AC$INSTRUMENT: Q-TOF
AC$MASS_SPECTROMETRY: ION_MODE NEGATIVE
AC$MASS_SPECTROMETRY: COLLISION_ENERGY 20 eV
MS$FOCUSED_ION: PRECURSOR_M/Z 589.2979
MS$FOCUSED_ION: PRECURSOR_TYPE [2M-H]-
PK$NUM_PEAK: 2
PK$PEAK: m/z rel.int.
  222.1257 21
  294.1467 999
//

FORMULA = C14H21N3O4
FRAGMENTS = 294.1467 C14H20N3O4-
SMILES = CCn1cc(C(=O)N(CCC(=O)O)CC2CCCO2)cn1
